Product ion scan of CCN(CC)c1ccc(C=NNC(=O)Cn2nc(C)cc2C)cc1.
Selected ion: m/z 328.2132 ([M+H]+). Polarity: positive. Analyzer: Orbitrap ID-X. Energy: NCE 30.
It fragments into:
strong (>30%): 109.076 175.123 177.139 204.150 328.213
medium (5-30%): 124.087 189.139 232.145
